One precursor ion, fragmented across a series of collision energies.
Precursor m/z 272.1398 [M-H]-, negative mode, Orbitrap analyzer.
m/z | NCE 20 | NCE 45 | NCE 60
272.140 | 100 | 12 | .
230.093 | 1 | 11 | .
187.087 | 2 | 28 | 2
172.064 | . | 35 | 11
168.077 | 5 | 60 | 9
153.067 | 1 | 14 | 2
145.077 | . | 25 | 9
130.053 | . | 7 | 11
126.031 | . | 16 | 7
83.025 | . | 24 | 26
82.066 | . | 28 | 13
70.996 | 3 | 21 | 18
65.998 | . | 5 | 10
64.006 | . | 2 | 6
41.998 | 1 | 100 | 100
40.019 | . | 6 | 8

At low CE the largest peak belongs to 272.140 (C15H18N3O2-); by high CE, 41.998 (CNO-) is largest.
Q: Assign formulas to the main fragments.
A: 230.093 C12H12N3O2-, 168.077 C7H10N3O2-, 153.067 C7H9N2O2-, 126.031 C4H4N3O2-, 83.025 C3H3N2O-, 41.998 CNO-
Q: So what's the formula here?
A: C15H19N3O2
Q: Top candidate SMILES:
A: CC(Nc1cc(=O)n(C(C)C)c(=O)[nH]1)c1ccccc1
Q: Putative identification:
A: Mavacamten
